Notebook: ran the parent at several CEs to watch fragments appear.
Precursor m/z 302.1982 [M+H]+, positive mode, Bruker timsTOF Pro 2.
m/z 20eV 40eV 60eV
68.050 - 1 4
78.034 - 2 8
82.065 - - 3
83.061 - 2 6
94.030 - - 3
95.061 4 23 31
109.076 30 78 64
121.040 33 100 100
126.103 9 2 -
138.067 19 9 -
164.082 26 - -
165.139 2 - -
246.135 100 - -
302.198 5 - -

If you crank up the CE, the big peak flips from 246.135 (C12H16N5O+) to 121.040 (C6H5N2O+).
{"fragments": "246.135 C12H16N5O+; 164.082 C8H10N3O+; 138.067 C6H8N3O+; 121.040 C6H5N2O+; 109.076 C6H9N2+; 95.061 C5H7N2+", "formula": "C16H23N5O", "smiles": "Cc1nn(C(C)(C)C)cc1C(C)NC(=O)Nc1cccnc1"}
